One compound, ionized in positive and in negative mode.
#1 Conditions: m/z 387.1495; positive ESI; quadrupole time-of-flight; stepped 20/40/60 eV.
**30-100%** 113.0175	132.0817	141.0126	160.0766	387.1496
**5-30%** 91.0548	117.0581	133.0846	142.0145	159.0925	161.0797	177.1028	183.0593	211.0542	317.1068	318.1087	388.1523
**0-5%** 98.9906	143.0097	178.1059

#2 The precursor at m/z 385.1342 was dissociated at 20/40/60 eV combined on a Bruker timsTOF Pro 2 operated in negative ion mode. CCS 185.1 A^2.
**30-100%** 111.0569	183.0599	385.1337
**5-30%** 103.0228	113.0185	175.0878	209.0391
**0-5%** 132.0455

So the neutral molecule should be 386.1422 from 387.1495 as [M+H]+; 386.1415 from 385.1342 as [M-H]-.
Chemical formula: C19H22N4O3S. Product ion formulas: from the [M-H]- precursor, 209.0391 C9H9N2O2S-; 183.0599 C8H11N2OS-; 175.0878 C10H11N2O-; 113.0185 C4H5N2S-; 111.0569 C5H7N2O-. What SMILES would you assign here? CC(C)C(=O)Nc1nc(CC(=O)NCCN2C(=O)Cc3ccccc32)cs1.
